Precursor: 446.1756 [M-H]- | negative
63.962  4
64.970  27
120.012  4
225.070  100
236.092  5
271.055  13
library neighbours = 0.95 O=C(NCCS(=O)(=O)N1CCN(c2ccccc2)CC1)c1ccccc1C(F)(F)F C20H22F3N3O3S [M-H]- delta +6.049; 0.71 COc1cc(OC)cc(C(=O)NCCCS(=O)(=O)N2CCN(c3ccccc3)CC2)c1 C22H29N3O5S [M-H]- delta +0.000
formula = C22H29N3O5S
precursor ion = C22H28N3O5S-
groups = amide, methoxy, aniline nitrogen, sulfonamide, benzene ring, piperazine
smiles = COc1ccc(CC(=O)NCCS(=O)(=O)N2CCN(c3ccccc3)CC2)cc1OC
instrument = Orbitrap ID-X
collision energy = 30% (normalized)
